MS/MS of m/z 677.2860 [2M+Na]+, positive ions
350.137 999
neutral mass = 327.1471
formula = C19H21NO4
precursor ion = C38H42N2NaO8+
fragments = 350.137 C19H21NNaO4+
instrument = Bruker timsTOF Pro 2
collision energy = 60 eV
ccs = 253.6
